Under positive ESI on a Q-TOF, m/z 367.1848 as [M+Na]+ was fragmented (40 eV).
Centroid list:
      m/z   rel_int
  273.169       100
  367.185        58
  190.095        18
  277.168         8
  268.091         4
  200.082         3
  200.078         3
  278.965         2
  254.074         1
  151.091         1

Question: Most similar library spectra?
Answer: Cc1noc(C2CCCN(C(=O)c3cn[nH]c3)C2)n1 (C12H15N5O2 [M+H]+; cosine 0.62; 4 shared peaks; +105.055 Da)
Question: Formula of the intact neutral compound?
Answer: C17H24N6O2
Question: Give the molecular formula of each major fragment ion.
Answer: 273.169 C13H22N4NaO+; 190.095 C8H13N3NaO+
Question: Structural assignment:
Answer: O=c1cc(N(C)C(C)C)cnn1C1CCCN(C(=O)c2cc[nH]n2)C1
